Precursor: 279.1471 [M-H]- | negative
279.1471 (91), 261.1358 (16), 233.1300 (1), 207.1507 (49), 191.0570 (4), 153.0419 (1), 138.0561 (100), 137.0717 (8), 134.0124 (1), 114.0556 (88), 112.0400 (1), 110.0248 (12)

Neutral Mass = 280.1535
Candidate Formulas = C10H21FN4O4 (-1.1 ppm), C13H20N4O3 (+3.0 ppm), C10H24N4O3S (-9.0 ppm), C13H23ClF2N2 (+9.3 ppm); 13 CHNOPSFCl formulas within 10 ppm
Formula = C13H20N4O3
Fragments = 261.1358 C13H17N4O2-, 191.0570 C8H7N4O2-, 137.0717 C7H9N2O-, 114.0556 C5H8NO2-, 110.0248 C5H4NO2-
Neutral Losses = H2O (water) to 261.1358
Smiles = CC(C)CCn1cc(C(=O)N2CCCC2C(=O)O)nn1
Instrument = Bruker timsTOF Pro 2
Collision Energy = stepped 20/40/60 eV
Ccs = 167.3
